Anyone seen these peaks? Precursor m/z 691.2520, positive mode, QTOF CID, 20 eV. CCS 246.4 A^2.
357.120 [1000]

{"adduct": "[2M+Na]+", "neutral_mass": "334.1304", "formula": "C15H18F4N2O2"}
